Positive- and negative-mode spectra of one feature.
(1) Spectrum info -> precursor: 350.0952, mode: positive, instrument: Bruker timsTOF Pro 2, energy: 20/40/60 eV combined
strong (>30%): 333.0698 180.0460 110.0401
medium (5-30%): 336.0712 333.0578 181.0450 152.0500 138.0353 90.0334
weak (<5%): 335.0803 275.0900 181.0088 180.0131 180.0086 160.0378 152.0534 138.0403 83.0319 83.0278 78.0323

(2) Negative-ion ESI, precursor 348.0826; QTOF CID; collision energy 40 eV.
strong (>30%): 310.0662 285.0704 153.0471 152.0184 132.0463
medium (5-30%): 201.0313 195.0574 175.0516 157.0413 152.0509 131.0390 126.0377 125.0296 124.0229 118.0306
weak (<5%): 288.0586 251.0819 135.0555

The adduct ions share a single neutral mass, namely 349.0879 from 350.0952 as [M+H]+; 349.0899 from 348.0826 as [M-H]-.
Question: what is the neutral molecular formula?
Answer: C16H16FN3O3S
Question: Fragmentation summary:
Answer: from the [M+H]+ precursor, 333.0698 C16H14FN2O3S+, 333.0578 C15H12FN3O3S+, 180.0460 C9H7FNO2+, 138.0353 C7H5FNO+, 110.0401 C6H5FN+
Question: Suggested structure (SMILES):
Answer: CC(=O)Nc1cc(C(=O)Nc2sc(C)c(C)c2C(N)=O)ccc1F
Question: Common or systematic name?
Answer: 2-(3-acetamido-4-fluorobenzamido)-4,5-dimethylthiophene-3-carboxamide
